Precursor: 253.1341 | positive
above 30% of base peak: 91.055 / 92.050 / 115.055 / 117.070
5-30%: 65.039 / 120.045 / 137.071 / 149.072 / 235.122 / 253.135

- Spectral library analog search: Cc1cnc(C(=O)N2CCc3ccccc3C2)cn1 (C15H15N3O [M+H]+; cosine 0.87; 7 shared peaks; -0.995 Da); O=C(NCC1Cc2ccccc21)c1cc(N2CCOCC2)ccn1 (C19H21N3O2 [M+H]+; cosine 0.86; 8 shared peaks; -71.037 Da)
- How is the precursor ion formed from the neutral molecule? [M+H-H2O]+
- Calculate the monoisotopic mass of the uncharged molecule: 270.1368
- Predicted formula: C16H18N2O2
- Write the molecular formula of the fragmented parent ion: C16H17N2O+
- Diagnostic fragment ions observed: 91.055 = benzyl/tropylium
- Annotated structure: Cc1cccc(C(=O)NCC(O)Cc2ccccc2)n1
- What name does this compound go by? N-(2-hydroxy-3-phenylpropyl)-6-methylpyridine-2-carboxamide
- Instrument: Bruker timsTOF Pro 2
- Collision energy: stepped 20/40/60 eV
- CCS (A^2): 156.1
